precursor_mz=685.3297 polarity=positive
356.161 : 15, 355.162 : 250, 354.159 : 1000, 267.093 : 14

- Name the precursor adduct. [2M+Na]+
- Neutral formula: C18H22FN3O2
- Label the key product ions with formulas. 354.159 C18H22FN3NaO2+
- Assigned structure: CN(C)C(=O)CC1(O)CCCN(c2nccc3ccc(F)cc23)C1
- Which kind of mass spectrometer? Bruker timsTOF Pro 2
- Which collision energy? 40 eV
- Collision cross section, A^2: 256.5
